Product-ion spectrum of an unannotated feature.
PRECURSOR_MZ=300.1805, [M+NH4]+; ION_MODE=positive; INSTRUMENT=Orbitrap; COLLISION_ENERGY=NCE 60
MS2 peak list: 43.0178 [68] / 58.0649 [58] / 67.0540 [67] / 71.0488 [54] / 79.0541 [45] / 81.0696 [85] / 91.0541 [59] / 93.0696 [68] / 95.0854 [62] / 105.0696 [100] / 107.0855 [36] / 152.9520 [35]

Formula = C15H22O5
Name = artemisinin
Smiles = CC1CCC2C(C)C(=O)OC3OC4(C)CCC1C32OO4
Main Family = Asteraceae
